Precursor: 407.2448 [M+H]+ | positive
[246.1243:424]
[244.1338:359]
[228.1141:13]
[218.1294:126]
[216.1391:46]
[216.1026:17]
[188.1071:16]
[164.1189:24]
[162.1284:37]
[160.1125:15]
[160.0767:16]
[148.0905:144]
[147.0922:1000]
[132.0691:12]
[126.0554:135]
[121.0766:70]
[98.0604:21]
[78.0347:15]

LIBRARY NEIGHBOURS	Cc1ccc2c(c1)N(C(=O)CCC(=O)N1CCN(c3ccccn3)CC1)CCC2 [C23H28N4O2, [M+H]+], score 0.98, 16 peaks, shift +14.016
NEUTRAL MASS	406.2369
FORMULA	C24H30N4O2
SMILES	C(CC(=O)N1CCN(c2ccccn2)CC1)C(=O)N1CCCc2c(C)cc(C)cc21
INSTRUMENT	Bruker timsTOF Pro 2
COLLISION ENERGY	40 eV
CCS	191.8
